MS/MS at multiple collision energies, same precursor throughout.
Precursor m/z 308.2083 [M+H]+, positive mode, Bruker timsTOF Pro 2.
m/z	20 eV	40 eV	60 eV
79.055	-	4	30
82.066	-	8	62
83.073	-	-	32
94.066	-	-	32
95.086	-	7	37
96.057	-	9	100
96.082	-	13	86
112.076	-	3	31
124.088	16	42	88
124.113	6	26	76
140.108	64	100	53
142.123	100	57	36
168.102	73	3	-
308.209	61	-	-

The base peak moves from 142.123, C8H16NO+, at the lowest energy to 96.057, C4H6N3+, at the highest.
Exercise: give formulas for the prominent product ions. 168.102 C9H14NO2+, 142.123 C8H16NO+, 140.108 C8H14NO+, 124.113 C8H14N+, 124.088 C6H10N3+, 112.076 C6H10NO+, 96.082 C6H10N+, 96.057 C4H6N3+. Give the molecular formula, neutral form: C15H25N5O2. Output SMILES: CCn1nc(C)c(CNC(=O)N2CCCC2C2CCCO2)n1.
